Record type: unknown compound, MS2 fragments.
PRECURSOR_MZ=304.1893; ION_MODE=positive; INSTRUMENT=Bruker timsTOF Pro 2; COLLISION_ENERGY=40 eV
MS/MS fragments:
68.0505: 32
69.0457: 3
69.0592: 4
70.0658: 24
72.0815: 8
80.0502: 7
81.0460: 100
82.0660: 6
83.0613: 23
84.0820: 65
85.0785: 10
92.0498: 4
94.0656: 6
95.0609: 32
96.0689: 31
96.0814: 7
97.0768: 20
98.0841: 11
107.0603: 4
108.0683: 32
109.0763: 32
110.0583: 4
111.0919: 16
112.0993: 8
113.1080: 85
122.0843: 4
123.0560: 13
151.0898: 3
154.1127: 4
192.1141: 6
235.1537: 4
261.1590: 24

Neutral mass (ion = [M+H]+): 304.1893 - 1.0073 = 303.1820 Da.
How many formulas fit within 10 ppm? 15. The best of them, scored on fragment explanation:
C11H22FN7O2 +0.4 ppm, 95%
C12H26N5O2P -1.3 ppm, 95%
C14H21N7O +4.2 ppm, 97%
Tied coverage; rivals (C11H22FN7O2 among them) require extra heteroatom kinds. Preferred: C14H21N7O, +4.2 ppm, RDBE 8.
Formulas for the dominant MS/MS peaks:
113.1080 C6H13N2+, loss of C8H9N5O
109.0763 C6H9N2+, loss of C8H13N5O
108.0683 C6H8N2+, loss of C8H14N5O
95.0609 C5H7N2+, loss of C9H15N5O
84.0820 C5H10N+, loss of C9H12N6O
81.0460 C4H5N2+, loss of C10H17N5O
68.0505 C4H6N+, loss of C10H16N6O
The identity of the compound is CN(C)C1CN(C(=O)CCc2cn[nH]c2)CC1n1ccnn1, formula C14H21N7O.
